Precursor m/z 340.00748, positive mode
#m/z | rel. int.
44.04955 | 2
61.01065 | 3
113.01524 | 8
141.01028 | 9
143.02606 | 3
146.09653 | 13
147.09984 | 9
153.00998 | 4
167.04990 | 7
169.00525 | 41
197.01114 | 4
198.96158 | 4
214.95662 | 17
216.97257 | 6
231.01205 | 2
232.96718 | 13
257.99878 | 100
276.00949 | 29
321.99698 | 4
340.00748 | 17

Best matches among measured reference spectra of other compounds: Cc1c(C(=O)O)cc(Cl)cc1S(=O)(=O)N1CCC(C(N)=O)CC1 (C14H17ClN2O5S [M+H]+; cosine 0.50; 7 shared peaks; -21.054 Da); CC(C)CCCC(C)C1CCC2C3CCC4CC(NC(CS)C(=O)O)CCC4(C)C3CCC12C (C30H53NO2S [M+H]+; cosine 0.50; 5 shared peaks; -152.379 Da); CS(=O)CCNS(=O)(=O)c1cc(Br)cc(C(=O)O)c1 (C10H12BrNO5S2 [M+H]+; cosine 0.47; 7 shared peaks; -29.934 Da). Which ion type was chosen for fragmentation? [M+H]+. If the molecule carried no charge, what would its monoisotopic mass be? 339.0002. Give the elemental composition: C11H14ClNO5S2. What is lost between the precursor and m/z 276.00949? CH4OS. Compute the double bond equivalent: 5. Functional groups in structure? carboxylic acid, sulfonamide, benzene ring, aryl chloride. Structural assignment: Cc1c(C(=O)O)cc(Cl)cc1S(=O)(=O)NCC[S+](C)[O-]. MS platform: Orbitrap ID-X. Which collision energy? 30% (normalized).
